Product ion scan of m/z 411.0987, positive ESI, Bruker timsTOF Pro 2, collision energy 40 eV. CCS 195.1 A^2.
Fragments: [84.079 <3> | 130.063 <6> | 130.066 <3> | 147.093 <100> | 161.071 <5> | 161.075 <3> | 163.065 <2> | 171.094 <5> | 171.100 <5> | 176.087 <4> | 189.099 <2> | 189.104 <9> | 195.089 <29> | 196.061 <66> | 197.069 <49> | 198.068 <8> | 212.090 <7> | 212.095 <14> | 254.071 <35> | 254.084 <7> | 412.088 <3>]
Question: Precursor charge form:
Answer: [M+Na]+
Question: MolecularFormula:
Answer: C19H20N2O5S
Question: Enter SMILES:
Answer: COC(=O)c1ccc(S(=O)(=O)N2CCCc3cccc(NC(C)=O)c32)cc1
Question: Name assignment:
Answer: methyl 4-[(8-acetamido-1,2,3,4-tetrahydroquinolin-1-yl)sulfonyl]benzoate
